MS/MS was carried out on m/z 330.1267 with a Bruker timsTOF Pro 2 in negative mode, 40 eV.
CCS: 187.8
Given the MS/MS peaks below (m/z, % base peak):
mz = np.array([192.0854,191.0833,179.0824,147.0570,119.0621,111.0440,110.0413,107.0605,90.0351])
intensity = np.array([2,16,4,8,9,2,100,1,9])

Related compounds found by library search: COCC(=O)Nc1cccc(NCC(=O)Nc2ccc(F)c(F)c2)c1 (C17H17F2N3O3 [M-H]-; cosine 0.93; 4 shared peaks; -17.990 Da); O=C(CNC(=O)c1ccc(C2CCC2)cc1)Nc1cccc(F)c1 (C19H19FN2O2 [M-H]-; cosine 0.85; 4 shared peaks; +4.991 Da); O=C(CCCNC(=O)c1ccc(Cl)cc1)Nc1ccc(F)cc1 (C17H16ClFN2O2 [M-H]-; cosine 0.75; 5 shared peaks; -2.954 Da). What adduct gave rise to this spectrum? [M-H]-. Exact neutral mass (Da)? 331.1332. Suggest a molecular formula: C17H18FN3O3. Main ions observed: 179.0824 C9H11N2O2-; 110.0413 C6H5FN-; 90.0351 C6H4N-. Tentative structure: c1(F)cccc(NC(=O)CNc2cccc(NC(=O)COC)c2)c1.
